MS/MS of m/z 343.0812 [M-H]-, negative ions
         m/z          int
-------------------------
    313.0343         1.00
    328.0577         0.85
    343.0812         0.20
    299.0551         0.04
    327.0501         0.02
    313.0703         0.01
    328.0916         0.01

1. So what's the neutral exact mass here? 344.0896
2. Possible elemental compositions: C13H17ClN4O5 (-0.8 ppm), C12H9FN10O2 (-2.7 ppm), C8H17ClF4N4O4 (+3.0 ppm), C18H16O7 (-3.3 ppm); 53 CHNOPSFCl formulas within 5 ppm
3. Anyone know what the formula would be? C18H16O7
4. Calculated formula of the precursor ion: C18H15O7-
5. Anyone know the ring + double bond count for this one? 11
6. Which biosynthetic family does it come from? Shikimates and Phenylpropanoids; Flavonoids; Flavonols
7. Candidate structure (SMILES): COc1ccc(-c2oc3cc(OC)cc(O)c3c(=O)c2OC)cc1O
8. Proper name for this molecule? Ayanin
9. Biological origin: Melicope semecarpifolia, Kaempferia parviflora and others
10. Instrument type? Orbitrap ID-X
11. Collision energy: NCE 30%
